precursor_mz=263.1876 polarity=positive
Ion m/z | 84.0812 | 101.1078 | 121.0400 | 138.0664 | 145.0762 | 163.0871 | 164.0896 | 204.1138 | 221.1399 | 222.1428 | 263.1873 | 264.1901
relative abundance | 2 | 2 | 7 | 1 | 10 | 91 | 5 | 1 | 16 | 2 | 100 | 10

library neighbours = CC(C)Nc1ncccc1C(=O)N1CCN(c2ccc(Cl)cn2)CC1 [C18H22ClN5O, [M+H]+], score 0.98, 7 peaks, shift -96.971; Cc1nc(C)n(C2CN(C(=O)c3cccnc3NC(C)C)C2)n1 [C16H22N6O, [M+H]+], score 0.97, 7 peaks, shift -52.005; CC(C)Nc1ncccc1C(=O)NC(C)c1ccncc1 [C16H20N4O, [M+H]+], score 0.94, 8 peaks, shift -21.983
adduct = [M+H]+
neutral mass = 262.1794
candidate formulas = C11H23FN4O2 (-0.7 ppm), C14H22N4O (+3.7 ppm), C13H26O5 (+8.8 ppm), C11H26N4OS (-9.2 ppm), C7H19FN10 (+9.6 ppm); 8 CHNOPSFCl formulas within 10 ppm
formula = C14H22N4O
smiles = CC(C)Nc1ncccc1C(=O)N1CCC(N)CC1
instrument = Bruker timsTOF Pro 2
collision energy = 20 eV
